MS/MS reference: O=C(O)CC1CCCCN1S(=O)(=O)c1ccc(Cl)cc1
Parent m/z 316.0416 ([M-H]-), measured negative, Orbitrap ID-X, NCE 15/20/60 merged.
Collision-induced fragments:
m/z	I(rel)	Ion
63.962	14	O2S-
64.970	18	HO2S-
126.012	5
174.963	15	C6H4ClO2S-
189.974	5	C6H5ClNO2S-
272.051	100	C12H15ClNO2S-
316.041	17	C13H15ClNO4S-
